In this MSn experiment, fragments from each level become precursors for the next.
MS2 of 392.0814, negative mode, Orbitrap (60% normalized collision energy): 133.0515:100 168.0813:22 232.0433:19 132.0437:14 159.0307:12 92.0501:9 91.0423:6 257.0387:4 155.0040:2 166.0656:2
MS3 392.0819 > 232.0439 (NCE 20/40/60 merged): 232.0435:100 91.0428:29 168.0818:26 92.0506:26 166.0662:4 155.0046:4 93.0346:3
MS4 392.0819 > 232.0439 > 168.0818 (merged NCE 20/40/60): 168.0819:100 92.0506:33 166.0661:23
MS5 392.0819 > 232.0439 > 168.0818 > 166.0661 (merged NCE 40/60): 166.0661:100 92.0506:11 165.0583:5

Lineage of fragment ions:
C19H14N5O3S- -(C7H4N4O)-> C12H10NO2S-
Ion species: [M-H]-. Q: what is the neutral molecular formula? C19H15N5O3S. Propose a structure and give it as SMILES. O=C(Nc1nc2ccncc2[nH]1)c1ccc(NS(=O)(=O)c2ccccc2)cc1.
